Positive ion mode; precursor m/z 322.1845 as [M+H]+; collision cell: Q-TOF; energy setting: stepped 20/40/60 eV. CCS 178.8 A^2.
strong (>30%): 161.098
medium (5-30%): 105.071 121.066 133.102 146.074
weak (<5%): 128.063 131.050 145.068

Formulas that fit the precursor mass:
C13H22F3N5O (-1.3 ppm), C18H27NO2S (+3.0 ppm), C15H25F2NO4 (+6.4 ppm), C15H23N5O3 (-8.9 ppm); 18 CHNOPSFCl formulas within 10 ppm
What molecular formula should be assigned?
C18H27NO2S
Inferred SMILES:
CSC1(CNC2CCCOc3cc(C)ccc32)CCOCC1
